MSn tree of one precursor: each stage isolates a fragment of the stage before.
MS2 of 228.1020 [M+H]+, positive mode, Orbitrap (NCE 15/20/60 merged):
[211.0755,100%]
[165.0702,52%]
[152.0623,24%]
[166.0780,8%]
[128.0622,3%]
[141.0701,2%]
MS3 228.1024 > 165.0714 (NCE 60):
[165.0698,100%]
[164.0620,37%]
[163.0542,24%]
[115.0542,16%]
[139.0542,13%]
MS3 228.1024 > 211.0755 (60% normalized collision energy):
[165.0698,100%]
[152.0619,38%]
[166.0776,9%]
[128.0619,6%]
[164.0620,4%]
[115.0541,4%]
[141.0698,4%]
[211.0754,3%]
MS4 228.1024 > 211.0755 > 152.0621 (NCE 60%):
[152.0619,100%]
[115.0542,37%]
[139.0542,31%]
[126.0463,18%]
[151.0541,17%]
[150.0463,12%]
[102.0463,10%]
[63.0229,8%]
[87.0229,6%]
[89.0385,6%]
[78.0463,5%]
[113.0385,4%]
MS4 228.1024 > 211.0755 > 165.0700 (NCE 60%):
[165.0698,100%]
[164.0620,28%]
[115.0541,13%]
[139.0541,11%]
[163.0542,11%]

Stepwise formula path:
C14H14NO2+ -(H3N)-> C14H11O2+ -(C2H3O2)-> C12H8+
C14H14NO2+ -(H3N)-> C14H11O2+ -(CH2O2)-> C13H9+
Chemical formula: C14H13NO2. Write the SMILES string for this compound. NCc1ccc(-c2cccc(C(=O)O)c2)cc1.
